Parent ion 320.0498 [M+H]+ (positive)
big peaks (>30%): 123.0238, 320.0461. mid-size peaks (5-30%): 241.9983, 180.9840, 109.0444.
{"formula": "C14H10FN3O3S", "fragments": "123.0238 C7H4FO+; 109.0444 C7H6F+", "diagnostic_ions": "109.0444 = fluorobenzyl", "smiles": "Cc1cc(-c2nnc(SCC(=O)c3ccc(F)cc3)o2)no1", "instrument": "Orbitrap ID-X", "collision_energy": "NCE 20%"}
